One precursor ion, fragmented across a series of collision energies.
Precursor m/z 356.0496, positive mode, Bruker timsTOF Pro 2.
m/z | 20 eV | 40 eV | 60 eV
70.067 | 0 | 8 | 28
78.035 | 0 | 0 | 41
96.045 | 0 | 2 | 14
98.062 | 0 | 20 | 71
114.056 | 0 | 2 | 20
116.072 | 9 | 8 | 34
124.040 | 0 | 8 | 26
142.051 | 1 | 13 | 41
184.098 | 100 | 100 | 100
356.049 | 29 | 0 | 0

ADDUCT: [M+H]+
FRAGMENTS: 184.098 C9H14NO3+; 142.051 C6H8NO3+; 124.040 C6H6NO2+; 116.072 C5H10NO2+; 114.056 C5H8NO2+; 98.062 C5H8NO+; 96.045 C5H6NO+; 78.035 C5H4N+
FORMULA: C15H18BrNO4
SMILES: O=C(O)C1CCN(C(=O)CCCOc2ccccc2Br)C1
